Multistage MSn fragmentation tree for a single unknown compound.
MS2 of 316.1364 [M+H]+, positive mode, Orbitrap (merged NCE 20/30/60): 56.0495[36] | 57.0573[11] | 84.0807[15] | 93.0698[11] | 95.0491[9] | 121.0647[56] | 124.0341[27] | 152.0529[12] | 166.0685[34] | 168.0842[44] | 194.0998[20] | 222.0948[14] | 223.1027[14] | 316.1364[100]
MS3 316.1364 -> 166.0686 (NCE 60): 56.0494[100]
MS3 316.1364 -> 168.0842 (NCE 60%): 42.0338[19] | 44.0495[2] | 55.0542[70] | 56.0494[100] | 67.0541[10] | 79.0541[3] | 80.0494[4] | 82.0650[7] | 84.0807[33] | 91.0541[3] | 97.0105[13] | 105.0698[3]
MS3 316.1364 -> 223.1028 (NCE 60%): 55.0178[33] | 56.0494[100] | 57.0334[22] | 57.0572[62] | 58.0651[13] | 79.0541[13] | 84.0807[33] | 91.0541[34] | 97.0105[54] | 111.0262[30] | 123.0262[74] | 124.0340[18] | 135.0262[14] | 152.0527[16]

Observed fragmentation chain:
C18H22NO2S+ -(C9H10O2)-> C9H12NS+
C18H22NO2S+ -(C9H8O2)-> C9H14NS+
C18H22NO2S+ -(C6H5O)-> C12H17NOS+
- Which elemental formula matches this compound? C18H21NO2S
- Output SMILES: CC(Oc1ccccc1)C(=O)N1CCC(c2ccsc2)CC1
